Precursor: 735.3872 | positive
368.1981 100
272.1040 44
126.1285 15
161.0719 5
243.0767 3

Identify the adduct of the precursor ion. [2M+H]+
Provide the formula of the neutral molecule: C21H25N3O3
What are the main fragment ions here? 368.1981 C21H26N3O3+, 272.1040 C14H14N3O3+, 243.0767 C13H11N2O3+, 161.0719 C9H9N2O+, 126.1285 C8H16N+
SMILES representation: CC1CCC(N2CC(C(=O)Nc3ccc(-c4cnco4)cc3)CC2=O)CC1
Instrument: Bruker timsTOF Pro 2
Energy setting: 40 eV
Collision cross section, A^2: 285.7
